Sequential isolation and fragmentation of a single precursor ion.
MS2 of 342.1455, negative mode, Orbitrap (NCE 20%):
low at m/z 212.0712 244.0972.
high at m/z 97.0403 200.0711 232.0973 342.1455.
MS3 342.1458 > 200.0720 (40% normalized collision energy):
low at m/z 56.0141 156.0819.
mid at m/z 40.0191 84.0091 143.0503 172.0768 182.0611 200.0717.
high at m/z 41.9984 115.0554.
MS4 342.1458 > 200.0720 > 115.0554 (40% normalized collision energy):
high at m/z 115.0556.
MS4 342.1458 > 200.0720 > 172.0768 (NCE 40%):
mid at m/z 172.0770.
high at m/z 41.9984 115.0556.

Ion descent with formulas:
C18H20N3O4- -(C6H10N2O2)-> C12H10NO2- -(C3H3NO2)-> C9H7-
C18H20N3O4- -(C6H10N2O2)-> C12H10NO2- -(CO)-> C11H10NO-
ADDUCT	[M-H]-
FORMULA	C18H21N3O4
SMILES	COC(=O)C(Cc1c[nH]n(C)c1=O)NC(=O)C1Cc2ccccc2C1
